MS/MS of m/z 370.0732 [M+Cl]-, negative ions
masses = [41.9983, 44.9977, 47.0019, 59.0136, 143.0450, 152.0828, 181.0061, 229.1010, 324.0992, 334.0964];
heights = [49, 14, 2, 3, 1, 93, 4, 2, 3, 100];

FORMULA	C16H18ClN3O3
FRAGMENTS	334.0964 C16H17ClN3O3-, 181.0061 C9H6ClO2-, 152.0828 C7H10N3O-, 44.9977 CHO2-, 41.9983 CNO-
NEUTRAL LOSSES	ClH (hydrogen chloride) to 334.0964
SMILES	Cc1nn(C)c(C)c1C(=O)NC(CC(=O)O)c1cccc(Cl)c1
INSTRUMENT	Orbitrap ID-X, MSn scans merged into one pseudo-MS2
COLLISION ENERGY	merged NCE 15/20/40/60
